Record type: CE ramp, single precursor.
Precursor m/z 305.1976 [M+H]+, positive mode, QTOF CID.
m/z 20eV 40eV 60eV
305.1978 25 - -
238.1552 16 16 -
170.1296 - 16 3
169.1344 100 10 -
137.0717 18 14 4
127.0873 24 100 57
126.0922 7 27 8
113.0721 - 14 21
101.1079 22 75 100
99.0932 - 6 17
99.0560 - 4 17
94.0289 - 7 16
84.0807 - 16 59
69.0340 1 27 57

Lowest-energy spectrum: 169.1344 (C9H17N2O+) on top. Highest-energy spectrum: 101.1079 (C5H13N2+) on top.
- Main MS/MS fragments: 238.1552 C12H20N3O2+; 170.1296 C8H16N3O+; 169.1344 C9H17N2O+; 137.0717 C7H9N2O+; 127.0873 C6H11N2O+; 126.0922 C7H12NO+; 113.0721 C5H9N2O+; 101.1079 C5H13N2+
- Molecular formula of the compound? C16H24N4O2
- Structure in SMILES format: O=C(NCCn1cccc1)N1CCCN(C(=O)C2CC2)CC1
- Which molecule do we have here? 4-cyclopropanecarbonyl-N-[2-(1H-pyrrol-1-yl)ethyl]-1,4-diazepane-1-carboxamide
